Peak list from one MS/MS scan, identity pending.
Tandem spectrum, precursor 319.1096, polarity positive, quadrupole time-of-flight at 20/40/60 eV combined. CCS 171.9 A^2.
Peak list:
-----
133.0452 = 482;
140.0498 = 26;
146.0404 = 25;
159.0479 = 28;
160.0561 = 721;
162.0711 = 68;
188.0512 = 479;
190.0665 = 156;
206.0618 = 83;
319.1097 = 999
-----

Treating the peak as [M+H]+ leaves a neutral of 319.1096 - 1.0073 = 318.1023 Da.
Elemental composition C16H15FN2O4 (+2.3 ppm, RDBE 10), picked from 68 formulas within 10 ppm.
My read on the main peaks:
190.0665 C11H9FNO+, loss of C5H7NO3
188.0512 C11H7FNO+, loss of C5H9NO3
162.0711 C10H9FN+, loss of C6H7NO4
160.0561 C10H7FN+, loss of C6H9NO4
Fragment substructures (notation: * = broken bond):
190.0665 *C(=O)c1cc2ccc(F)cc2nc1C
188.0512 *C(=O)c1cc2ccc(F)cc2nc1C
162.0711 *c1cc2ccc(F)cc2nc1C
160.0561 *c1cc2ccc(F)cc2nc1C
This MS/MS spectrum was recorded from Cc1nc2cc(F)ccc2cc1C(=O)N1CCOCC1C(=O)O, which has the formula C16H15FN2O4.
